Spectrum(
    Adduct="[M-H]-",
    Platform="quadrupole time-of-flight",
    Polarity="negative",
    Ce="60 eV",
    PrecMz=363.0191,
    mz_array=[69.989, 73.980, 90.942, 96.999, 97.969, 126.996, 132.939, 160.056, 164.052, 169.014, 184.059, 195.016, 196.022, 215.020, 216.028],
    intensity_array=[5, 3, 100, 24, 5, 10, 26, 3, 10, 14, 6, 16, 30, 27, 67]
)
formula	C14H12ClF3N2O2S
fragments	132.939 C3ClNOS-; 97.969 C3NOS-
groups	amide; benzene ring; trifluoromethyl; aryl chloride
smiles	O=C(NCCC(c1ccccc1)C(F)(F)F)c1snc(O)c1Cl
